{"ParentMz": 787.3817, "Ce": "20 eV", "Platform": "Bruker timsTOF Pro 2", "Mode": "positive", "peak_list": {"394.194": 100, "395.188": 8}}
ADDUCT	[2M+H]+
FORMULA	C23H24FN3O2
